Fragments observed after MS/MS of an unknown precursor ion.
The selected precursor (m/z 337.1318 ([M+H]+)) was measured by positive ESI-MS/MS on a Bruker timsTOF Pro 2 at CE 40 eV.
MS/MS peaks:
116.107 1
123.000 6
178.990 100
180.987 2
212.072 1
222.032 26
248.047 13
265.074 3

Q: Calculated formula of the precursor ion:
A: C17H22ClN2O3+
Q: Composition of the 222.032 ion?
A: C11H9ClNO2+
Q: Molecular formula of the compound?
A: C17H21ClN2O3
Q: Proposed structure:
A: CCC(CO)N1CCN(C(=O)c2oc3ccccc3c2Cl)CC1
